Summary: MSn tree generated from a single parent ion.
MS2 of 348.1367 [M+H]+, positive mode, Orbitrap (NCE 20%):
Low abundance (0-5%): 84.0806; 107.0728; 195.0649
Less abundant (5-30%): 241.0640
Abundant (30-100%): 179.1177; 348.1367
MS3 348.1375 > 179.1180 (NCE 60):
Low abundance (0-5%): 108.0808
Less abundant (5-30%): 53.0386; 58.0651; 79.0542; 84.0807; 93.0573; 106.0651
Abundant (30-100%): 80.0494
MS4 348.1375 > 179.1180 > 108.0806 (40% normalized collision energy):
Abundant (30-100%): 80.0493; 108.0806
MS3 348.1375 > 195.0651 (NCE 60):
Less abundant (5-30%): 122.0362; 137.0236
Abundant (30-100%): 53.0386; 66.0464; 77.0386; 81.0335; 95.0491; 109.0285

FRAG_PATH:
C17H22N3O3S+ -(C7H7NO2S)-> C10H15N2O+ -(C3H5NO)-> C7H10N+
formula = C17H21N3O3S
name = 2-ETHYL-N-(3-METHYLPHENYL)-1-OXO-1H,2H,3H,4H,5H-PYRROLO[1,2-A][1,4]DIAZEPINE-8-SULFONAMIDE
smiles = CCN1CCCn2cc(S(=O)(=O)Nc3cccc(C)c3)cc2C1=O
